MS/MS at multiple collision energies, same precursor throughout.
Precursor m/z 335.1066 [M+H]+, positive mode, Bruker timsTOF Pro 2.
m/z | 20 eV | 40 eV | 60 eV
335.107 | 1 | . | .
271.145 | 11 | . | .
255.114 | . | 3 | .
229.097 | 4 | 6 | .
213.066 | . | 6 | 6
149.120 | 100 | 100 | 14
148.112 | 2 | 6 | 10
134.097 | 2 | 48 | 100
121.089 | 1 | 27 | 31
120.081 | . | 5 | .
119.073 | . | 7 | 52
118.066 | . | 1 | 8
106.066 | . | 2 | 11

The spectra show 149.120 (C10H15N+) as the strongest signal at low energy, with 134.097 (C9H12N+) taking its place at high energy.
{"fragments": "149.120 C10H15N+; 134.097 C9H12N+; 106.066 C7H8N+", "formula": "C16H18N2O4S", "smiles": "CC(C)c1cccc(N(C)S(=O)(=O)c2cc(C(=O)O)ccn2)c1", "name": "2-{methyl[3-(propan-2-yl)phenyl]sulfamoyl}pyridine-4-carboxylic acid"}
